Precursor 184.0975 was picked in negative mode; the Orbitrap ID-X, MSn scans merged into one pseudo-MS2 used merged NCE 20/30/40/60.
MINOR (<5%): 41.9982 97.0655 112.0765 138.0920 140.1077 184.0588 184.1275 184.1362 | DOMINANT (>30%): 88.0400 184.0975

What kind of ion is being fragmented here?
[M-H]-
Neutral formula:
C9H15NO3
Key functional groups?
carboxylic acid, amide
Which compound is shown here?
2-(cyclopentylformamido)propanoic acid
Report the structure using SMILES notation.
CC(NC(=O)C1CCCC1)C(=O)O
